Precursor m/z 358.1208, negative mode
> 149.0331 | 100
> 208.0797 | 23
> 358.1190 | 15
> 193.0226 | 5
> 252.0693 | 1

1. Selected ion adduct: [M-H]-
2. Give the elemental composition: C16H20F3N3OS
3. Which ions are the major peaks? 208.0797 C11H14NOS-, 149.0331 C5H4F3N2-
4. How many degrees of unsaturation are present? 7
5. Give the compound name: Penthiopyrad
6. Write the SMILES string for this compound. CC(C)CC(C)c1sccc1NC(=O)c1cn(C)nc1C(F)(F)F
7. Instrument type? Orbitrap ID-X
8. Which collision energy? 30% (normalized)
